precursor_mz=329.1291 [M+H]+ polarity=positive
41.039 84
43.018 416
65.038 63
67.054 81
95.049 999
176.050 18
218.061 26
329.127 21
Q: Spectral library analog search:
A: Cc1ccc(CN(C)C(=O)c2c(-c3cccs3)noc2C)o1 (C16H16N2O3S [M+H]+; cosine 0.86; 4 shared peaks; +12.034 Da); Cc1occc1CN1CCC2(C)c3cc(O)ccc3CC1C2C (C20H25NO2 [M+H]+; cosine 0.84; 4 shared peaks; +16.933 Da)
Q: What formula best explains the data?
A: C18H17FN2O3
Q: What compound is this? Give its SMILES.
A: Cc1ccc(CNC(=O)CCc2conc2-c2ccc(F)cc2)o1
Q: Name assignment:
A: 3-[3-(4-FLUOROPHENYL)-1,2-OXAZOL-4-YL]-N-[(5-METHYLFURAN-2-YL)METHYL]PROPANAMIDE
Q: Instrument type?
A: Orbitrap ID-X, MSn scans merged into one pseudo-MS2
Q: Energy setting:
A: NCE 15/20/40/60 merged
